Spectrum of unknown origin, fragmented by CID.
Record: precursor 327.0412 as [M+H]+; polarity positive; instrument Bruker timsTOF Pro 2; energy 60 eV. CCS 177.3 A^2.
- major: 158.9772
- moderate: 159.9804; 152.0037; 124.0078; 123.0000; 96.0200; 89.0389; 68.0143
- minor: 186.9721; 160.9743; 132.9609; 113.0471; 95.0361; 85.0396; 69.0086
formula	C13H12Cl2N4O2
smiles	CCn1nncc1C(=O)NC1COc2c1ccc(Cl)c2Cl
